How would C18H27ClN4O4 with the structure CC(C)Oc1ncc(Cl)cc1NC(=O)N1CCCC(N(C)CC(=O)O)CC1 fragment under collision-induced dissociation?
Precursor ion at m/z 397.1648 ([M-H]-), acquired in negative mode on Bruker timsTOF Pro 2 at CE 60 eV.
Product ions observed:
141.9954 6 <C5H3ClN2O->
168.9818 18 <C6H2ClN2O2->
185.1292 100 <C9H17N2O2->
Ion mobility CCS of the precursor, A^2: 218.2
